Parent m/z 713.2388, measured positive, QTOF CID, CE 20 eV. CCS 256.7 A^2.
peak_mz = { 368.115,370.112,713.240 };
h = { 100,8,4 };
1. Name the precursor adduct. [2M+Na]+
2. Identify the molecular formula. C18H20ClN3O2
